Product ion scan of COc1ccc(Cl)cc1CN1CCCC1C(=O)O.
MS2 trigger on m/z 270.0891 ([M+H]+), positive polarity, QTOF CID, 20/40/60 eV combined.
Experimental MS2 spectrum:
strong (>30%): 155.0269 125.0162
medium (5-30%): 270.0903 127.0317 99.0006 89.0400
weak (<5%): 91.0554
